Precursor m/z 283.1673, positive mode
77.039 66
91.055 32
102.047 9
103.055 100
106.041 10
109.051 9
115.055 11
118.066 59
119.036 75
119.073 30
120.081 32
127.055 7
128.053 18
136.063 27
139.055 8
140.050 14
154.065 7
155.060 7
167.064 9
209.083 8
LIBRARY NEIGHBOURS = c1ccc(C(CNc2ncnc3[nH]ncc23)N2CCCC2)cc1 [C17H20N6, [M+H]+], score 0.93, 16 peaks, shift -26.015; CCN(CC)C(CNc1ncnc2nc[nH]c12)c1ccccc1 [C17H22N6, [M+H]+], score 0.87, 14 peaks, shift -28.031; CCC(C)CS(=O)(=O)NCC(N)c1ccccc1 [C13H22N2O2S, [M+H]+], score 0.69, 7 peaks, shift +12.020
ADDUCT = [M+H]+
NEUTRAL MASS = 282.1593
FORMULA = C15H18N6
FRAGMENTS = 120.081 C8H10N+; 119.036 C5H3N4+; 118.066 C8H8N+; 103.055 C8H7+; 77.039 C6H5+
SMILES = CN(C)C(CNc1ncnc2[nH]ncc12)c1ccccc1
INSTRUMENT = Bruker timsTOF Pro 2
COLLISION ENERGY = 60 eV
CCS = 166.0
